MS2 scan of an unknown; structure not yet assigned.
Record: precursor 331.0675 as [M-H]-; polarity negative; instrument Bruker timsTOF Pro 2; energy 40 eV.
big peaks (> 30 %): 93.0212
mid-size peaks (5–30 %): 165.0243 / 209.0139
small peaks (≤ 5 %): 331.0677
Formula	C15H13FN4O2S
Smiles	Cc1nc(-c2nnc[nH]2)sc1C(=O)OC(C)c1cccc(F)c1
